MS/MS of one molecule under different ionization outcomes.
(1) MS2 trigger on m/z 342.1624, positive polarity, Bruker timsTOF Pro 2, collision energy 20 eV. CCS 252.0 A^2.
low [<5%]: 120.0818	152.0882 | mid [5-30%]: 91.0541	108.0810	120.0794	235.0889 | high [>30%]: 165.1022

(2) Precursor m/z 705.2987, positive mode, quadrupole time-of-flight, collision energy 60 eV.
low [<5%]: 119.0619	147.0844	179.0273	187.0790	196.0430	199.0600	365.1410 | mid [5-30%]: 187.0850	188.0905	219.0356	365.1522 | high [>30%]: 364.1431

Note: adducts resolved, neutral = 341.1551 from 342.1624 as [M+H]+, 341.1547 from 705.2987 as [2M+Na]+.
FORMULA: C19H20FN3O2
FRAGMENTS: from the [M+H]+ precursor, 235.0889 C12H12FN2O2+; 165.1022 C9H13N2O+; 120.0794 C8H10N+; 108.0810 C7H10N+; 91.0541 C7H7+
SMILES: O=C(CNC(=O)NC1CC1c1cccc(F)c1)NCc1ccccc1
NAME: N-benzyl-2-({[2-(3-fluorophenyl)cyclopropyl]carbamoyl}amino)acetamide
